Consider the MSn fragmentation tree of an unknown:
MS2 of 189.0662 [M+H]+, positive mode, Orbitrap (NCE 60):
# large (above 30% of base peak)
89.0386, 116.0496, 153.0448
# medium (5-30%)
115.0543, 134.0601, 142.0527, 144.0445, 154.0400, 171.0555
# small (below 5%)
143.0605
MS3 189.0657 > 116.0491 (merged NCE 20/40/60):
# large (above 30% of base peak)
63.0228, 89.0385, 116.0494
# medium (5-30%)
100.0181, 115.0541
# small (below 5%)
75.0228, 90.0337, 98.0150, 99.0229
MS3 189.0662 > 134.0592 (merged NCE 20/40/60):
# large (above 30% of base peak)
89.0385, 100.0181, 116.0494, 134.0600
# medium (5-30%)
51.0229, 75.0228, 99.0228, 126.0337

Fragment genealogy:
C10H9N2O2+ -(C2HNO)-> C8H8NO+
{"formula": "C10H8N2O2", "smiles": "C(=O)(O)c1ccccc1-c1cn[nH]c1", "name": "2-(1H-pyrazol-4-yl)benzoic acid"}
